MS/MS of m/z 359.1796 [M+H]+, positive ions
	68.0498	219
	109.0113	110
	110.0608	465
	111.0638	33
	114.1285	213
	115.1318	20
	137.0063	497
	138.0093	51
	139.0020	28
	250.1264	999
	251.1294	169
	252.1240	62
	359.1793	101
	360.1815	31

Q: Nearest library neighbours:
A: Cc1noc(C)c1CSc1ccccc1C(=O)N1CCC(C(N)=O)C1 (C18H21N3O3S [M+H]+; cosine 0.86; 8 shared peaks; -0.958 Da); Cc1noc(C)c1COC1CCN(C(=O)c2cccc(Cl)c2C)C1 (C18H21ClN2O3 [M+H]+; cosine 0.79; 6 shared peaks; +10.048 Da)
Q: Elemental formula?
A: C20H26N2O2S
Q: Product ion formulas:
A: 250.1264 C14H20NOS+, 137.0063 C7H5OS+, 114.1285 C7H16N+, 110.0608 C6H8NO+, 68.0498 C4H6N+
Q: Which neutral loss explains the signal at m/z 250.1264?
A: C6H7NO
Q: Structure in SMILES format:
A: Cc1noc(C)c1CSc1ccccc1C(=O)N1CCCCCCC1
Q: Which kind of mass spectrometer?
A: Bruker timsTOF Pro 2
Q: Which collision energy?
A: stepped 20/40/60 eV
Q: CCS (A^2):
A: 178.1
